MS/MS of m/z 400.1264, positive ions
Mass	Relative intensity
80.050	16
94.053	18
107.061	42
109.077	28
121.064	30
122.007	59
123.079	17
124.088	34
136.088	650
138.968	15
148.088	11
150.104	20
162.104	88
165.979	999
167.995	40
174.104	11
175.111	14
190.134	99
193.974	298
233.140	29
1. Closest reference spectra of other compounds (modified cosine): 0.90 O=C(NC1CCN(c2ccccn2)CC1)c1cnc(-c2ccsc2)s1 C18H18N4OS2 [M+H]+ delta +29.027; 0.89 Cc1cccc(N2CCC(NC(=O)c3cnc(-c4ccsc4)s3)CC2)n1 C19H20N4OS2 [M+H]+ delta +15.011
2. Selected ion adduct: [M+H]+
3. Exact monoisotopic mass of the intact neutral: 399.1188
4. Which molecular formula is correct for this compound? C19H21N5OS2
5. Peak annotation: 193.974 C8H4NOS2+, 190.134 C11H16N3+, 165.979 C7H4NS2+, 162.104 C9H12N3+, 136.088 C7H10N3+
6. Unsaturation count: 12
7. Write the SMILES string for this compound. CCc1cc(N2CCC(NC(=O)c3cnc(-c4ccsc4)s3)CC2)ncn1
8. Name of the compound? N-[1-(6-ethylpyrimidin-4-yl)piperidin-4-yl]-2-(thiophen-3-yl)-1,3-thiazole-5-carboxamide
9. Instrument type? Bruker timsTOF Pro 2
10. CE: 60 eV
11. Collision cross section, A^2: 206.3
